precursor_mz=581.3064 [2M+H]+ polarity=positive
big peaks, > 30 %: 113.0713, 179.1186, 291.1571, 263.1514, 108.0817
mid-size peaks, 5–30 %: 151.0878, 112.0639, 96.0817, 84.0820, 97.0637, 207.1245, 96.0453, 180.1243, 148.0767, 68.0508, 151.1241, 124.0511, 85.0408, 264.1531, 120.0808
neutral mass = 290.1491
formula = C13H18N6O2
groups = amide; pyrazole
smiles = N(C(=O)Cc1cnnn1C)C1CCCC1Oc1cn[nH]c1
instrument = Bruker timsTOF Pro 2
collision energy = 60 eV
ccs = 234.2
